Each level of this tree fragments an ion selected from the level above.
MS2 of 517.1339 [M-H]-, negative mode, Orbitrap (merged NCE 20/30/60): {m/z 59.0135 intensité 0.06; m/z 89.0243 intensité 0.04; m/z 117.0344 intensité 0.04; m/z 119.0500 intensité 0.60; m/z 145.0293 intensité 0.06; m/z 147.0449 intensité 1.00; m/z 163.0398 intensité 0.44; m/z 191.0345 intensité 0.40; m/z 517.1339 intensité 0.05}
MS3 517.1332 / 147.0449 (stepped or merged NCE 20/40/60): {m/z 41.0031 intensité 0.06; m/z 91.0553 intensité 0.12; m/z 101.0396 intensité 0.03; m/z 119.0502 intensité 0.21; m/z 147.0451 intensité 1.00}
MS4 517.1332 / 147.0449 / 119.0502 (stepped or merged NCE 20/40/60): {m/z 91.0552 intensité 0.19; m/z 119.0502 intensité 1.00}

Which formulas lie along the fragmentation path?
C25H25O12-, minus C16H18O10 gives C9H7O2-, minus CO gives C8H7O-
FORMULA	C25H26O12
NP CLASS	Terpenoids / Monoterpenoids
SMILES	O=C(C=Cc1ccc(O)cc1)OCC1=CC2OC(=O)C3=COC(OC4OC(CO)C(O)C(O)C4O)C1C32
NAME	10-O-Coumaroyl-10-O-deacetylasperuloside
REPORTED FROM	Daphniphyllum himalense, Daphniphyllum himalaense, Daphniphyllum angustifolium
